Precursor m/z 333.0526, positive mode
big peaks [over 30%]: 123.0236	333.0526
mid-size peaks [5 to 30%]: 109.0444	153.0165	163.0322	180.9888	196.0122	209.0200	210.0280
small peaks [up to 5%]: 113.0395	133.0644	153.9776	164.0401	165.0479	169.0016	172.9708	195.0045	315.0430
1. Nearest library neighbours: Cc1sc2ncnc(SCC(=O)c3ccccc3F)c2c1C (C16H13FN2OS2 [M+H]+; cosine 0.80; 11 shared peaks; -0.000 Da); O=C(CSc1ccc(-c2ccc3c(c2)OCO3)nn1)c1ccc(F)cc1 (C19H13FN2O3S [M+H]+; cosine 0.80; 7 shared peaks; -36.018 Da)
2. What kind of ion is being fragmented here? [M+H]+
3. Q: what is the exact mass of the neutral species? 332.0453
4. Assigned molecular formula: C16H13FN2OS2
5. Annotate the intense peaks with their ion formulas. 180.9888 C7H5N2S2+; 123.0236 C7H4FO+; 109.0444 C7H6F+
6. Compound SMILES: CCc1cc2c(SCC(=O)c3ccc(F)cc3)ncnc2s1
7. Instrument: Orbitrap ID-X
8. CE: stepped or merged NCE 20/45/60
